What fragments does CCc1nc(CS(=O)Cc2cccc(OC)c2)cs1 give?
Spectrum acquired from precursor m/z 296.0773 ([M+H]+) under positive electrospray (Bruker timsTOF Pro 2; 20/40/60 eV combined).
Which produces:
> <mz>70.996</mz><i>62</i>
> <mz>77.040</mz><i>39</i> C6H5+
> <mz>78.047</mz><i>36</i> C6H6+
> <mz>91.055</mz><i>146</i> C7H7+
> <mz>112.023</mz><i>88</i> C5H6NS+
> <mz>121.066</mz><i>555</i> C8H9O+
> <mz>126.038</mz><i>415</i> C6H8NS+
> <mz>127.046</mz><i>999</i> C6H9NS+
> <mz>153.038</mz><i>57</i> C8H9OS+
> <mz>158.073</mz><i>33</i>
> <mz>175.013</mz><i>75</i> C6H9NOS2+
> <mz>246.096</mz><i>102</i>
> <mz>278.068</mz><i>27</i> C14H16NOS2+
> <mz>296.079</mz><i>221</i> C14H18NO2S2+
